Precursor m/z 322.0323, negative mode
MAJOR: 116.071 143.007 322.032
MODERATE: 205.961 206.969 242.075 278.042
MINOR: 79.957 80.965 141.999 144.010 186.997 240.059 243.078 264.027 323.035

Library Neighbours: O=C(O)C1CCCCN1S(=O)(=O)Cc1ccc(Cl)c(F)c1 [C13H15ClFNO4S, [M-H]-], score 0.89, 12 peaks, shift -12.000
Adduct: [M-H]-
Candidate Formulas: C12H15ClFNO4S (+0.4 ppm), C11H14ClNO8 (-3.8 ppm), C12H18ClNO3S2 (-6.5 ppm), C10H18Cl2F2NO2P (-7.6 ppm), C12H16Cl2FN3S (-9.4 ppm); 88 CHNOPSFCl formulas within 10 ppm
Formula: C12H15ClFNO4S
Fragments: 278.042 C11H14ClFNO2S-; 206.969 C7H5ClFO2S-; 205.961 C7H4ClFO2S-; 143.007 C7H5ClF-; 116.071 C5H10NO2-
Groups: carboxylic acid; sulfonamide; benzene ring; aryl fluoride; aryl chloride
Smiles: CCCN(CC(=O)O)S(=O)(=O)Cc1cc(F)ccc1Cl
Name: 2-[N-propyl(2-chloro-5-fluorophenyl)methanesulfonamido]acetic acid
Instrument: Bruker timsTOF Pro 2
Collision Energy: stepped 20/40/60 eV
Ccs: 244.2
